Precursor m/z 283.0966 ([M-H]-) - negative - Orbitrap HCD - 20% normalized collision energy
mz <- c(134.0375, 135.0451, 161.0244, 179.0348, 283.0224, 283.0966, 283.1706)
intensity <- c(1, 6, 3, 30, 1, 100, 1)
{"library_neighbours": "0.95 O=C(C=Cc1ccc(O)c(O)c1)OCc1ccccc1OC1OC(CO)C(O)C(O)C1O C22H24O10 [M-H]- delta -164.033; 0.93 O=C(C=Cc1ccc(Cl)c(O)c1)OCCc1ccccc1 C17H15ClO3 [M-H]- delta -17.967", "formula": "C17H16O4", "class": "Phenylpropanoids and polyketides > Cinnamic acids and derivatives > Hydroxycinnamic acids and derivatives", "groups": "ester; phenol; benzene ring", "smiles": "O=C(C=Cc1ccc(O)c(O)c1)OCCc1ccccc1", "name": "Caffeic acid phenethyl ester"}
